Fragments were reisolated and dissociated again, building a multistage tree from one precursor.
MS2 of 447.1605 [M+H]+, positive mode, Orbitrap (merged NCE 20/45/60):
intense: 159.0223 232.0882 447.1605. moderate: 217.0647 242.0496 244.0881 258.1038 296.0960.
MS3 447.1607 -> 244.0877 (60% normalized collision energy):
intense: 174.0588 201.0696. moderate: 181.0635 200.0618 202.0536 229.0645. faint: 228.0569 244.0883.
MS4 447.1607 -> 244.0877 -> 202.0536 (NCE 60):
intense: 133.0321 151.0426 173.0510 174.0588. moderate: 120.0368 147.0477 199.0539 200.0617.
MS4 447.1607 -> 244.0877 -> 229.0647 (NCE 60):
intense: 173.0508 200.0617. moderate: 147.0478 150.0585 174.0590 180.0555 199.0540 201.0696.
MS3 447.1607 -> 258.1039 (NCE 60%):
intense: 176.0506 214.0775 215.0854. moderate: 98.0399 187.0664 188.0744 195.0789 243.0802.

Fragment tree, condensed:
C20H24FN6O3S+ -(C6H11N3O2S)-> C14H13FN3O+
1. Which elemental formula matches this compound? C20H23FN6O3S
2. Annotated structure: COc1ccc(-c2ncnc(N3CC(N(C)S(=O)(=O)c4c(C)n[nH]c4C)C3)c2F)cc1
